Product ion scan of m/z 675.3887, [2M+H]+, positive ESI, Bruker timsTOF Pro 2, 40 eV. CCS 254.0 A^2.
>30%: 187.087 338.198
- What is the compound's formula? C19H23N5O
- Top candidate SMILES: c1nc2cc(C(=O)N3CCCC(c4ccn[nH]4)C3)ccc2n1C(C)C
